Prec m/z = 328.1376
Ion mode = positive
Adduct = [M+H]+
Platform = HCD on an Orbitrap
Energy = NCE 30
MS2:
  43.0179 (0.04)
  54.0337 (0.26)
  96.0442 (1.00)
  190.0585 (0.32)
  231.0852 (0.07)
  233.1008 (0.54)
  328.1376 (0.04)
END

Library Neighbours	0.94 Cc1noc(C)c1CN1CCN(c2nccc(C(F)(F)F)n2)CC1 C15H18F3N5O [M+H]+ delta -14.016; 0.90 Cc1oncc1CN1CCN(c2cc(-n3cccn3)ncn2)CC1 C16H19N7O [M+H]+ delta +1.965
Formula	C14H16F3N5O
Smiles	Cc1oncc1CN1CCN(c2nccc(C(F)(F)F)n2)CC1
